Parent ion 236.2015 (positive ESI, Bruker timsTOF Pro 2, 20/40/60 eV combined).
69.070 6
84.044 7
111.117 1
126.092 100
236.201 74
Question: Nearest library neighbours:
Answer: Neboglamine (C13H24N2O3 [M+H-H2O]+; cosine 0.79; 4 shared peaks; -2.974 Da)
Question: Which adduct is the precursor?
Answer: [M+H-NH3]+
Question: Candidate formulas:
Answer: C15H28N2O (+2.4 ppm), C8H25FN8 (+8.5 ppm)
Question: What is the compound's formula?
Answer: C15H28N2O
Question: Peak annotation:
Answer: 126.092 C7H12NO+, 84.044 C4H6NO+, 69.070 C5H9+
Question: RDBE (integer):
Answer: 3
Question: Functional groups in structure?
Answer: amide, primary amine
Question: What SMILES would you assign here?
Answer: C1CC(N(C(=O)CCCN)C2CC2)CCC1CC
